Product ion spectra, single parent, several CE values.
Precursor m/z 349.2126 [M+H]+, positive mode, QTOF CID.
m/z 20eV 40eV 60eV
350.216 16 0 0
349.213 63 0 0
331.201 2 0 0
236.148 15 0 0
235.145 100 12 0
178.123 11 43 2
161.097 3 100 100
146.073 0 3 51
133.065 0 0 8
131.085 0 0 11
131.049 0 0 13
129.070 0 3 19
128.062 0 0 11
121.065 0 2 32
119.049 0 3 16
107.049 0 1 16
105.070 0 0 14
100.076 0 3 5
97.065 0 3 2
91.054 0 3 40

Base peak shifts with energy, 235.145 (C13H19N2O2+) first, then 161.097 (C11H13O+) at the top of the ramp.
{"formula": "C19H28N2O4", "smiles": "COc1cccc(C2CCCN2C(=O)CNC2(CO)CCOCC2)c1", "name": "2-{[4-(hydroxymethyl)oxan-4-yl]amino}-1-[2-(3-methoxyphenyl)pyrrolidin-1-yl]ethan-1-one"}
